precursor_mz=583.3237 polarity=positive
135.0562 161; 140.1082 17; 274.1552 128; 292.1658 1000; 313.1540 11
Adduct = [2M+H]+
Formula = C15H21N3O3
Fragments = 292.1658 C15H22N3O3+, 274.1552 C15H20N3O2+, 135.0562 C7H7N2O+
Smiles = O=C(O)CCC1CCCN(C(=O)c2cc(C3CC3)[nH]n2)C1
Instrument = Bruker timsTOF Pro 2
Collision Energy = 40 eV
Ccs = 233.8
